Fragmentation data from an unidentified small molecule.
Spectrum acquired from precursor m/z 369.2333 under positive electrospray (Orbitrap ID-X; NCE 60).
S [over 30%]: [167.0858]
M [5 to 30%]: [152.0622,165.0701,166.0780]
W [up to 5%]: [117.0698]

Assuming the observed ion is [M+H]+, M is 369.2333 - 1.0073 = 368.2260 Da.
Got 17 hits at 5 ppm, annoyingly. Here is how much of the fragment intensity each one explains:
C23H29FN2O -1.0 ppm, 100%
C26H28N2 +2.1 ppm, 100%
C25H33Cl -2.9 ppm, 100%
Peak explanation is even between C26H28N2 and C25H33Cl. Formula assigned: C26H28N2 (+2.1 ppm, RDBE 14).
Fragments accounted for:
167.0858 C13H11+, loss of C13H18N2
166.0780 C13H10+, loss of C13H19N2
165.0701 C13H9+, loss of C13H20N2
Answer: cinnarizine; C26H28N2; C(=Cc1ccccc1)CN1CCN(C(c2ccccc2)c2ccccc2)CC1
What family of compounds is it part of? Benzene and substituted derivatives / Diphenylmethanes
